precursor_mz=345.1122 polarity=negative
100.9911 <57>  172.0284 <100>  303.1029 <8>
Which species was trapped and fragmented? [M-H]-. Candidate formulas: C17H19ClN4O2 (-0.5 ppm), C15H20F6S (+1.4 ppm), C13H17F3N6S (+2.1 ppm), C16H23ClO6 (+3.4 ppm); 42 CHNOPSFCl formulas within 5 ppm. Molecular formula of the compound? C17H19ClN4O2. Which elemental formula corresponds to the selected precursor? C17H18ClN4O2-. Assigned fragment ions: 303.1029 C15H16ClN4O-, 172.0284 C6H7ClN3O-, 100.9911 C3H2ClN2-. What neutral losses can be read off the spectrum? C2H2O (ketene) to 303.1029. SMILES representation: CC(=O)N1CCC(NC(=O)CCn2cc(Cl)cn2)c2ccccc21. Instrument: Orbitrap ID-X. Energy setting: NCE 30.
